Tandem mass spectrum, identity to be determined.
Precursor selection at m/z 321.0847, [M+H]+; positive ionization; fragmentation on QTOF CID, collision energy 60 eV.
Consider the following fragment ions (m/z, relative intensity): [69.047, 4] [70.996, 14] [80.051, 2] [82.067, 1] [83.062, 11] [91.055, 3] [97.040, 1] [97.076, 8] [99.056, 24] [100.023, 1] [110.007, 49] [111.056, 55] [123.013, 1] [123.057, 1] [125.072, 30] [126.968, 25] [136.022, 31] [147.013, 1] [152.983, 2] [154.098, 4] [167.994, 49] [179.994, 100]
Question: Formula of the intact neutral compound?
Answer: C14H16N4OS2
Question: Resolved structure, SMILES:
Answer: O=C1NCC2CN(Cc3cnc(-c4cccs4)s3)CCN12
